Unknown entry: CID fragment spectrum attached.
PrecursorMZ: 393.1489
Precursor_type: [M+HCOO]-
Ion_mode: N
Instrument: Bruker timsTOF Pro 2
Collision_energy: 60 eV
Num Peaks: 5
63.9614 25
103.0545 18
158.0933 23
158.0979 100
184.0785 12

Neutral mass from [M+HCOO]-: 393.1489 - 44.9982 = 348.1507 Da.
Elemental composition C18H24N2O3S (-0.2 ppm, RDBE 8), picked from 66 formulas within 10 ppm.
Fragment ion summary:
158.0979 C11H12N-, loss of C8H13NO5S
103.0545 C8H7-, loss of C11H18N2O5S
63.9614 O2S-, loss of C19H25N2O3
Fragment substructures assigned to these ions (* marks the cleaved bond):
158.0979 *N1CCC=C(c2ccccc2)C1
103.0545 *C=C(*)c1ccccc1
Formula C18H24N2O3S - structure O=C(NCC1CCS(=O)(=O)CC1)N1CCC=C(c2ccccc2)C1.
